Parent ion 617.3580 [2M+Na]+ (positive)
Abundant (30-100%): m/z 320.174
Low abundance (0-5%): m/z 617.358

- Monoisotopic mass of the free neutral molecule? 297.1841
- Composition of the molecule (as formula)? C18H23N3O
- In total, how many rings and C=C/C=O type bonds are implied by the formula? 9
- Which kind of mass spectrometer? Bruker timsTOF Pro 2
- Which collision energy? 20 eV
- CCS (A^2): 266.9
